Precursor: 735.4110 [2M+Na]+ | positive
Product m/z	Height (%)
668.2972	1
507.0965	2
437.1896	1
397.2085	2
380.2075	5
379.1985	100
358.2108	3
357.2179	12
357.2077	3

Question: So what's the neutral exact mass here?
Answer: 356.2100
Question: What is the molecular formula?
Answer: C21H28N2O3
Question: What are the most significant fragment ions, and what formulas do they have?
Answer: 379.1985 C21H28N2NaO3+
Question: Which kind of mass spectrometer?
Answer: Bruker timsTOF Pro 2
Question: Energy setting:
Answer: 40 eV
Question: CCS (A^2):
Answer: 254.5
